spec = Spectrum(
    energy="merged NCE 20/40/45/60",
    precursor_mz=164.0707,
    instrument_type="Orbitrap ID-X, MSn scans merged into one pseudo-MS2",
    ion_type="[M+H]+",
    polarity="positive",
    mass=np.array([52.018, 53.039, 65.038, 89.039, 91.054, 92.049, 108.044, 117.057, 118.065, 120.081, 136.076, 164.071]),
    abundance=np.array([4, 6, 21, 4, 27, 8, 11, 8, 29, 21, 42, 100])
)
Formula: C9H9NO2
Groups: carboxylic acid, pyridine
Smiles: O=C(O)c1cncc(C2CC2)c1
Name: 5-cyclopropylnicotinic acid
